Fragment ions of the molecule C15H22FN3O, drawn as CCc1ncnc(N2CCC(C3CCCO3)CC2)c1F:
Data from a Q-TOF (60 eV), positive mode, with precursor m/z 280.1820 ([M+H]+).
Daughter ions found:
154.078;100.0(C7H9FN3+)  126.059;79.8(C6H7FN2+)  112.044;50.2(C5H5FN2+)  139.056;42.7  125.051;33.3(C6H6FN2+)  142.078;32.7(C6H9FN3+)  180.094;28.7(C9H11FN3+)  140.075;14.5  160.087;9.4(C9H10N3+)  166.078;9.3(C8H9FN3+)  100.056;9.1  91.055;7.9(C7H7+)  77.039;7.7(C6H5+)  85.032;7.7  138.046;7.6(C6H5FN3+)
